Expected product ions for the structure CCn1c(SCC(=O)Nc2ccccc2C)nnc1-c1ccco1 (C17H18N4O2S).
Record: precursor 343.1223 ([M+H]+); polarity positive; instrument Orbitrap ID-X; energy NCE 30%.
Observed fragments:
+++ (over 30%): 236.049 [C10H10N3O2S+]
++ (5 to 30%): 121.040; 149.035; 194.038 [C8H8N3OS+]; 343.122 [C17H19N4O2S+]
+ (up to 5%): 180.023 [C7H6N3OS+]; 208.018 [C8H6N3O2S+]; 208.054 [C9H10N3OS+]; 325.112 [C17H17N4OS+]
